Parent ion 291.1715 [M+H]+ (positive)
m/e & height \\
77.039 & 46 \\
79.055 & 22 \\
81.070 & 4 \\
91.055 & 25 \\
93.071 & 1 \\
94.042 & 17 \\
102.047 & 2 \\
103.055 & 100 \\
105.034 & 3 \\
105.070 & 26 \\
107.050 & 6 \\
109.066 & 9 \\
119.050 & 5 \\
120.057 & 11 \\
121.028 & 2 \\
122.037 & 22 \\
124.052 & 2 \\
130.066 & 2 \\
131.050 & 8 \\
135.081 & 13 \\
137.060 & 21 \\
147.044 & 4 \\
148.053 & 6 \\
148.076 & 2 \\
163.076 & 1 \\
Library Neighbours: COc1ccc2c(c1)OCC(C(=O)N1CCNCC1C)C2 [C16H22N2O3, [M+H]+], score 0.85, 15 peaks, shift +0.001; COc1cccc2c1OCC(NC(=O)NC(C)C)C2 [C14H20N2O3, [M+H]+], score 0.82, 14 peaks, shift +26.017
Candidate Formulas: C16H22N2O3 (+4.1 ppm), C14H19FN6 (-4.5 ppm), C11H22F4N2O2 (+8.6 ppm); 16 CHNOPSFCl formulas within 10 ppm
Formula: C16H22N2O3
Fragments: 105.070 C8H9+, 103.055 C8H7+, 77.039 C6H5+
Smiles: COc1cccc2c1OCC(NC(=O)NC1CCCC1)C2
Instrument: Bruker timsTOF Pro 2
Collision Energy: 60 eV
Ccs: 170.9
